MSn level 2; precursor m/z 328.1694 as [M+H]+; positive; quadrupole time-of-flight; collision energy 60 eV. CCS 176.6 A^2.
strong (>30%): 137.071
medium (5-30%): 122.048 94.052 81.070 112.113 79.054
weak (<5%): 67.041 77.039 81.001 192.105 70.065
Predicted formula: C15H25N3O3S
Tentative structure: CC(C)c1cc(C(=O)N(C)C2CCCCC2S(C)(=O)=O)n[nH]1
